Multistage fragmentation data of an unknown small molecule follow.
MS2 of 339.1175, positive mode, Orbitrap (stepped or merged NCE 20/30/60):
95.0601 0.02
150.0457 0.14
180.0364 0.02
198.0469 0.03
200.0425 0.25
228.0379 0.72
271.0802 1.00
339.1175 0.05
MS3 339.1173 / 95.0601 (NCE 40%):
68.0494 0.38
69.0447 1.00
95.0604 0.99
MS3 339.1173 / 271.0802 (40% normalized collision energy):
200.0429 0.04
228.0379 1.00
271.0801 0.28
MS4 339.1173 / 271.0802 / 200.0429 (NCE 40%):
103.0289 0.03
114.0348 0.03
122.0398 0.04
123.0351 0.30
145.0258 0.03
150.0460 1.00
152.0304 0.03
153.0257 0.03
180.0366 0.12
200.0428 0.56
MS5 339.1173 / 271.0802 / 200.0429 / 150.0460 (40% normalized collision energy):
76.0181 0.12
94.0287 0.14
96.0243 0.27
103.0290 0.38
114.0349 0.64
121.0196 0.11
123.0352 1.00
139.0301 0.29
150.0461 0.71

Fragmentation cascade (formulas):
C14H14F3N6O+, minus C9H7F3N4O gives C5H7N2+
C14H14F3N6O+, minus C3H4N2 gives C11H10F3N4O+, minus C3H5NO gives C8H5F3N3+, minus CF2 gives C7H5FN3+
adduct	[M+H]+
formula	C14H13F3N6O
smiles	Cn1nc(C(F)(F)F)c2cc(C(=O)NCCn3cccn3)cnc21
